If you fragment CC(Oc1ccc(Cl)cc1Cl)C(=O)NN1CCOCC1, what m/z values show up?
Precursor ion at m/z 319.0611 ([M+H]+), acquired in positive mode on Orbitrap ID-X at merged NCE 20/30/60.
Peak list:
peaks = {
    319.061: (100, "C13H17Cl2N2O3+"),
    129.102: (48, "C6H13N2O+"),
    86.060: (33, "C4H8NO+"),
    56.049: (29, "C3H6N+"),
    158.105: (23, "C7H14N2O2+"),
    157.097: (22, "C7H13N2O2+"),
    85.052: (20, "C4H7NO+"),
    101.071: (20, "C4H9N2O+"),
    55.041: (20, "C3H5N+"),
    87.068: (19, "C4H9NO+"),
    114.091: 18,
    84.959: 13,
    102.078: (11, "C4H10N2O+"),
    180.984: 8,
    57.057: (7, "C3H7N+"),
    88.075: (7, "C4H10NO+"),
    74.060: (7, "C3H8NO+"),
    188.987: (7, "C8H7Cl2O+"),
    70.028: (6, "C3H4NO+")
}
